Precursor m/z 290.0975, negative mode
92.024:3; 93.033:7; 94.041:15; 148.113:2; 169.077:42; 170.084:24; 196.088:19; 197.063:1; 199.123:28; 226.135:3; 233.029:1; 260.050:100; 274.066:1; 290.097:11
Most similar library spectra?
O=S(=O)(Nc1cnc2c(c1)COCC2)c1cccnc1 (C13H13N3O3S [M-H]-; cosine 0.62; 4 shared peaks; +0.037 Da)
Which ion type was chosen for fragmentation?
[M-H]-
Molecular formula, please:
C14H17N3O2S
Parent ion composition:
C14H16N3O2S-
If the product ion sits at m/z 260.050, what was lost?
C2H6
What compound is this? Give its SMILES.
CCC(C)c1ccc(S(=O)(=O)Nc2cnccn2)cc1
Instrument:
Bruker timsTOF Pro 2
Energy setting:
40 eV
